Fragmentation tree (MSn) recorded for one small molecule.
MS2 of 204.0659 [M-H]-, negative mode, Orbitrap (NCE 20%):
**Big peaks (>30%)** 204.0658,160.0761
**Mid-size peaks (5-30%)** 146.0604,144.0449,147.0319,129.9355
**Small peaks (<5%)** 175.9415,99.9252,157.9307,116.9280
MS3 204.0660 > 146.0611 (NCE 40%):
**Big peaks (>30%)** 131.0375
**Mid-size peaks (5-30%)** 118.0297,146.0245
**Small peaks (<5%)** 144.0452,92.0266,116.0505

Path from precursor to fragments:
C11H10NO3- -(C2H2O2)-> C9H8NO-
What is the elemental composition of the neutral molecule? C11H11NO3
Top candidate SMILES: COc1ccc2c(ccn2CC(=O)O)c1
